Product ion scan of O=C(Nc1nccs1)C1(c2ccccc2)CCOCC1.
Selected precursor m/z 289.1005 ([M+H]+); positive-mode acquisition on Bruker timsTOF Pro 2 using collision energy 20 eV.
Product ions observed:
(91.0546, 5) [C7H7+] (101.0172, 10) [C3H5N2S+] (105.0703, 2) [C8H9+] (117.0702, 5) [C9H9+] (131.0860, 5) [C10H11+] (143.0858, 9) [C11H11+] (161.0964, 100) [C11H13O+] (289.1008, 39) [C15H17N2O2S+]
